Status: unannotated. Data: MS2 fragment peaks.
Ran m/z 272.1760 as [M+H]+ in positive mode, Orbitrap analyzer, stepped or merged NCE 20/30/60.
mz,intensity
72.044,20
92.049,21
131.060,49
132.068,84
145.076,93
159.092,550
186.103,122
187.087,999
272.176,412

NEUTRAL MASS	271.1685
PRECURSOR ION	C16H22N3O+
FRAGMENTS	187.087 C11H11N2O+; 186.103 C11H12N3+; 159.092 C10H11N2+
FORMULA	C16H21N3O
RDBE	8
GROUPS	amide; benzene ring; imidazole
SMILES	O=C(CCCc1nc2ccccc2[nH]1)NC1CCCC1
